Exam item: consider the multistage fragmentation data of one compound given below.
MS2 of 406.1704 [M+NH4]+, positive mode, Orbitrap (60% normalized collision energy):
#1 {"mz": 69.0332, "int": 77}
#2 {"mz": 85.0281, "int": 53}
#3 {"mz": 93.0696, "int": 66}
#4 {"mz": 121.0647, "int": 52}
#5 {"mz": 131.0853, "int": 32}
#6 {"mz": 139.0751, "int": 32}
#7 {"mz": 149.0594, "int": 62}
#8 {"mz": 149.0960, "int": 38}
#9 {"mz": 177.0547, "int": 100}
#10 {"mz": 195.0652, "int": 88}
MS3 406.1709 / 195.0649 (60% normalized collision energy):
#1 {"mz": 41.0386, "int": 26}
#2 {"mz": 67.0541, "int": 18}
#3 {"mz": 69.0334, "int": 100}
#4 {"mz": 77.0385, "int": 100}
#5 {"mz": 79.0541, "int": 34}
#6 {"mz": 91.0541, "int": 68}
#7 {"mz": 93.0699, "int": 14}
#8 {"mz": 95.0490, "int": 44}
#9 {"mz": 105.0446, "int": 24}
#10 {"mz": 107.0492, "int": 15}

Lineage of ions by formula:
C17H28NO10+, minus C7H17NO6 gives C10H11O4+
- Based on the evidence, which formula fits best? C17H24O10
- Class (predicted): Terpene glycosides
- Which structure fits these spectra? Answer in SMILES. COC(=O)C1=COC(OC2OC(CO)C(O)C(O)C2O)C2C(C)CC(=O)C12
- What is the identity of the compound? Verbenalin
- Source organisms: Verbena officinalis, Verbena hastata, Penstemon secundiflorus, Verbena stricta and others
